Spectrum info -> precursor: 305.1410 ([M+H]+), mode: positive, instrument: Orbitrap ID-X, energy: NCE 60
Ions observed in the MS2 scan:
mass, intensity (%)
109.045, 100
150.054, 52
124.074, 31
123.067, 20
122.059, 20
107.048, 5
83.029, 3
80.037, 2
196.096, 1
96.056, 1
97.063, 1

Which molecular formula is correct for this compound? C15H17FN4O2
Please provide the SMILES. C(Nc1ccc(NC(=O)OCC)c(N)n1)c1ccc(F)cc1
Best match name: Flupirtine
